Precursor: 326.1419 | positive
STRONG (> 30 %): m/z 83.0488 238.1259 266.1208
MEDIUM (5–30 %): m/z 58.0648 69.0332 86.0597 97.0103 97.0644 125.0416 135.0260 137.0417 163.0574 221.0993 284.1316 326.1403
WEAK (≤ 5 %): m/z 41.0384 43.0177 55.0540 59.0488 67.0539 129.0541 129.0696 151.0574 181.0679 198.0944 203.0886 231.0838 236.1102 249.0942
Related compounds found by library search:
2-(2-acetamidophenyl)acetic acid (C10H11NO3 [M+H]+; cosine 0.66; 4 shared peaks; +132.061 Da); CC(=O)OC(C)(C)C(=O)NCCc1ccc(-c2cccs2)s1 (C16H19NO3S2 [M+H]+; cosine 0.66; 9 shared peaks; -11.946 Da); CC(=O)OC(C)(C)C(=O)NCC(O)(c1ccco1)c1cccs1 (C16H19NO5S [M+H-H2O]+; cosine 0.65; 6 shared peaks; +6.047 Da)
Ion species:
[M+H]+
Monoisotopic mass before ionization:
325.1348
Chemical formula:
C16H23NO4S
Which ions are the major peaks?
266.1208 C14H20NO2S+, 238.1259 C13H20NOS+, 135.0260 C8H7S+, 125.0416 C7H9S+, 97.0103 C5H5S+, 83.0488 C5H7O+, 69.0332 C4H5O+, 58.0648 C3H8N+
Report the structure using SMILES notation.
CC(=O)OC(C)(C)C(=O)NCC1(c2ccsc2)CCOCC1
MS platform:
Orbitrap ID-X
Collision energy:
merged NCE 15/20/60
